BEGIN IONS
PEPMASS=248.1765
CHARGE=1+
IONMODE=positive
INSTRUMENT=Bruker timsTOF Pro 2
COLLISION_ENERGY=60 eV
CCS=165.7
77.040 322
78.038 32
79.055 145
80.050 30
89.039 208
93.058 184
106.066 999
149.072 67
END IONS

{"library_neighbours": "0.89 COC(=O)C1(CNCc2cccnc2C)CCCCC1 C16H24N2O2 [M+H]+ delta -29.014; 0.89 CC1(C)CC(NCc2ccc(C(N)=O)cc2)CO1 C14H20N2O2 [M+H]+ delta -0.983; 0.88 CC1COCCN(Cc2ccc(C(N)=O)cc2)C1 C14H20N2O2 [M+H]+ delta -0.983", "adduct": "[M+H]+", "formula": "C14H21N3O", "fragments": "106.066 C7H8N+; 89.039 C7H5+; 77.040 C6H5+", "diagnostic_ions": "77.040 = phenyl", "smiles": "NC(=O)NCc1ccc(NC2CCCCC2)cc1"}
